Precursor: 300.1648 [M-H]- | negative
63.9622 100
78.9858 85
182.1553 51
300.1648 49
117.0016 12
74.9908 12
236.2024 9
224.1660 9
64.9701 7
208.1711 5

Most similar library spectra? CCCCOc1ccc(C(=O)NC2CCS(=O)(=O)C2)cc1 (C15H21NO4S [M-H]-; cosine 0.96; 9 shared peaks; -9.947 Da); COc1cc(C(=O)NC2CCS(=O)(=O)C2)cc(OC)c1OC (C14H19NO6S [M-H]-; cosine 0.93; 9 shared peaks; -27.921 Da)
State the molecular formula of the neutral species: C15H27NO3S
Note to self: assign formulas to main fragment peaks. 236.2024 C15H26NO-, 208.1711 C13H22NO-, 182.1553 C11H20NO-, 117.0016 C4H5O2S-, 78.9858 CH3O2S-, 74.9908 C2H3OS-, 64.9701 HO2S-, 63.9622 O2S-
Calculate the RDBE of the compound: 3
What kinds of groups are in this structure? amide, sulfone
2D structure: CCCCC1CCC(C(=O)NC2CCS(=O)(=O)C2)CC1
MS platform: Orbitrap ID-X
Energy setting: 30% (normalized)
